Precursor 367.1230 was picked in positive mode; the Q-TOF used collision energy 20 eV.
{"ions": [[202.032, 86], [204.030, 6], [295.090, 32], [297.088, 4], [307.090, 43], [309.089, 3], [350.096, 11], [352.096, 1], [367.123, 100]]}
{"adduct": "[M+H]+", "neutral_mass": "366.1150", "formula": "C19H18N4O2S", "fragments": "350.096 C19H16N3O2S+, 307.090 C18H15N2OS+, 295.090 C17H15N2OS+, 202.032 C11H8NOS+", "name": "N-{4-[(carbamoylamino)methyl]phenyl}-2-methyl-6-(thiophen-2-yl)pyridine-3-carboxamide", "smiles": "Cc1nc(-c2cccs2)ccc1C(=O)Nc1ccc(CNC(N)=O)cc1"}
